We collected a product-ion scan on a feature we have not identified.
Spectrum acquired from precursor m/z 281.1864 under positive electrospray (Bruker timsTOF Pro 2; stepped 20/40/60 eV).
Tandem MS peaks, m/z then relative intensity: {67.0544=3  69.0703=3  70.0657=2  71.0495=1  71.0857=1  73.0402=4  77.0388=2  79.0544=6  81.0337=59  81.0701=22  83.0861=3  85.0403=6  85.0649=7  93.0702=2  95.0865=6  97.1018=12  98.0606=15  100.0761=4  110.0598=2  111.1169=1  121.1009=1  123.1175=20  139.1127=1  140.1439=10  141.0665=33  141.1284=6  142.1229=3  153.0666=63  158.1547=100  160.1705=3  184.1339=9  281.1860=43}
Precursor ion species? [M+H]+
From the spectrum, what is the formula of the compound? C15H24N2O3
Which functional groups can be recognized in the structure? urea, furan
Inferred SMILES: C(NC(=O)NCC1CCOC1C(C)(C)C)c1ccoc1
